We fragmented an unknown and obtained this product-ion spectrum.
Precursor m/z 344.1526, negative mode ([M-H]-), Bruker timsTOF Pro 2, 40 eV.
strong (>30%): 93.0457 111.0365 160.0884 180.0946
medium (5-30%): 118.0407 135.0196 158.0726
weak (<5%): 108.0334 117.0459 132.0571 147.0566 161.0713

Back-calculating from [M-H]-, 344.1526 + 1.0073 yields a neutral mass of 345.1599 Da.
Mass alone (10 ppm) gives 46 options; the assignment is C17H20FN5O2, error -0.7 ppm, RDBE 10.
Going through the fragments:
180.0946 C9H11FN3-, loss of C8H8N2O2
161.0713 C9H9N2O-, loss of C8H10FN3O
160.0884 C9H10N3-, loss of C8H9FN2O2
158.0726 C9H8N3-, loss of C8H11FN2O2
135.0196 C6H3N2O2-, loss of C11H16FN3
118.0407 C6H4N3-, loss of C11H15FN2O2
117.0459 C7H5N2-, loss of C10H14FN3O2
111.0365 C5H4FN2-, loss of C12H15N3O2
93.0457 C5H5N2-, loss of C12H14FN3O2
The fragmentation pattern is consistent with CCOc1ccc(NC(=O)N2CCN(c3ncccc3F)CC2)cn1, formula C17H20FN5O2.
